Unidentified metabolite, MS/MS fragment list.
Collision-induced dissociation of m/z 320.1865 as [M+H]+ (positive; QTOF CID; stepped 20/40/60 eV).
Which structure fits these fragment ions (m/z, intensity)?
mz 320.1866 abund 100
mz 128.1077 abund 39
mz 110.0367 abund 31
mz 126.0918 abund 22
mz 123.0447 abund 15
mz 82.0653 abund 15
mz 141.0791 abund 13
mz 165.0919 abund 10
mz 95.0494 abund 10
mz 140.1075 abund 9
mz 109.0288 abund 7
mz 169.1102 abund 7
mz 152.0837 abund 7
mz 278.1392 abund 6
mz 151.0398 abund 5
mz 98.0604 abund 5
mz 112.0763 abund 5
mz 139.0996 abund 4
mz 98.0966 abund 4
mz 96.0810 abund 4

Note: [M+H]+ assumed; M = 320.1865 - 1.0073 = 319.1792 Da.
19 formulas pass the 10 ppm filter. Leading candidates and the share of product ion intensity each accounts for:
C18H25NO4 +2.7 ppm, 100%
C12H26N5O3P +5.9 ppm, 98%
C11H22FN7O3 +7.5 ppm, 98%
Candidate C18H25NO4 preferred (+2.7 ppm, RDBE 7); candidates such as C12H26N5O3P achieve the same coverage only with more heteroatom kinds.
Explained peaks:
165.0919 C10H13O2+, loss of C8H13NO2
141.0791 C7H11NO2+, loss of C11H15O2
128.1077 C7H14NO+, loss of C11H12O3
126.0918 C7H12NO+, loss of C11H14O3
123.0447 C7H7O2+, loss of C11H19NO2
110.0367 C6H6O2+, loss of C12H20NO2
82.0653 C5H8N+, loss of C13H18O4
Substructure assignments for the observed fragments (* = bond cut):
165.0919 *COc1ccc(OCCC)cc1
128.1077 *N1CCC2(CCOC2)C1
126.0918 *N1CCC2(CCOC2)C1
110.0367 *Oc1ccc(O*)cc1
We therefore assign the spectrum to CCCOc1ccc(OCC(=O)N2CCC3(CCOC3)C2)cc1, a compound of formula C18H25NO4.
